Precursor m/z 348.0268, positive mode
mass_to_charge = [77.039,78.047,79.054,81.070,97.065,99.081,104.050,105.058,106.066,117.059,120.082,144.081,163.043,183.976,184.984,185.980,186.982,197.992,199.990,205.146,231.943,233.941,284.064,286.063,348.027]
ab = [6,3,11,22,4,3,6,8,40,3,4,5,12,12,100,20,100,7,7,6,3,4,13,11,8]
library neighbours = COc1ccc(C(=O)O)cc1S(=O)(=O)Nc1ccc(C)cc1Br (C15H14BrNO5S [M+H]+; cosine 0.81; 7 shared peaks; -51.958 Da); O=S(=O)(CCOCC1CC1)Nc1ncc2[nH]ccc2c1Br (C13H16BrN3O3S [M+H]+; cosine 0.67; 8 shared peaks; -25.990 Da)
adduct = [M+H]+
neutral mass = 347.0191
formula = C13H18BrNO3S
smiles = O=S(=O)(CC1CCCCO1)Nc1ccc(Br)cc1C
instrument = Bruker timsTOF Pro 2
collision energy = 20/40/60 eV combined
ccs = 168.2
